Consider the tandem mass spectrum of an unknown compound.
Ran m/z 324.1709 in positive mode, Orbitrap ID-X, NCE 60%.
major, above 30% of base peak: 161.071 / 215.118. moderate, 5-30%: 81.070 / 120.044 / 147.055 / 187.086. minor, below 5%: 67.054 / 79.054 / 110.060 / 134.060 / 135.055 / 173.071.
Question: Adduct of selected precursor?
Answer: [M+H]+
Question: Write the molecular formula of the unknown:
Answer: C19H21N3O2
Question: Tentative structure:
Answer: Cc1cc(OCC2CCCN(c3nc4ccccc4o3)C2)ccn1
Question: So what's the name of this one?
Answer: 2-(3-{[(2-methylpyridin-4-yl)oxy]methyl}piperidin-1-yl)-1,3-benzoxazole
